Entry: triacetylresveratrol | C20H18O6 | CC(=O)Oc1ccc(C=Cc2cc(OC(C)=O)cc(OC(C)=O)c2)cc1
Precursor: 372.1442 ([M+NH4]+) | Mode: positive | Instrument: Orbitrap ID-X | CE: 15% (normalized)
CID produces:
271.0974 (66, C16H15O4+), 313.1080 (100, C18H17O5+), 355.1184 (12, C20H19O6+), 372.1441 (4)
